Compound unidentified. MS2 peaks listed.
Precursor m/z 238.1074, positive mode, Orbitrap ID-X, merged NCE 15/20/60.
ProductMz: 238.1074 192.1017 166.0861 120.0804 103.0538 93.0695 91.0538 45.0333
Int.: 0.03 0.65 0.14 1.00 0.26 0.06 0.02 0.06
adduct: [M+H]+
formula: C12H15NO4
np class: Amino acids and Peptides; Small peptides
groups: carboxylic acid, amide, alcohol, benzene ring
smiles: OC(C)C(=O)NC(Cc1ccccc1)C(=O)O
name: N-lactoyl-phenylalanine
reported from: Mus musculus, Homo sapiens, among others
